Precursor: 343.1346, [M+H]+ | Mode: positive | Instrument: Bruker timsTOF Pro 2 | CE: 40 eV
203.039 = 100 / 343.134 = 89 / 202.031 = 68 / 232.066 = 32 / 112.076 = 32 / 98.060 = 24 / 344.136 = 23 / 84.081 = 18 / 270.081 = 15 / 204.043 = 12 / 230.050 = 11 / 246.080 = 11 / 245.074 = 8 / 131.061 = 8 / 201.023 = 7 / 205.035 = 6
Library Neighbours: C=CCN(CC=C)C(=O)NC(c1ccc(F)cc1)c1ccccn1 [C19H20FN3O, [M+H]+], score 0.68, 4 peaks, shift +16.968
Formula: C16H18N6OS
Fragments: 232.066 C10H10N5S+; 203.039 C9H7N4S+; 112.076 C6H10NO+
Groups: lactam, thiophene
Smiles: N1(C)CC(N(C)c2ccc3nnc(-c4ccsc4)n3n2)CCC1=O
